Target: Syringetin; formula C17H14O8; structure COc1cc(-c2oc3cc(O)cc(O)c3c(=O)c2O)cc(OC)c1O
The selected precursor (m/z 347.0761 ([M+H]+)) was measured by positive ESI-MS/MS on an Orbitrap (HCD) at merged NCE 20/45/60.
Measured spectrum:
139.039 5 C7H7O3+
153.018 12 C7H5O4+
153.055 5 C8H9O3+
165.018 3 C8H5O4+
229.050 4
244.037 3
257.045 4 C14H9O5+
258.052 9 C14H10O5+
259.060 4 C14H11O5+
269.045 3 C15H9O5+
285.040 3 C15H9O6+
286.048 9 C15H10O6+
287.055 12 C15H11O6+
303.050 5 C15H11O7+
315.050 3 C16H11O7+
331.045 7 C16H11O8+
347.076 100 C17H15O8+
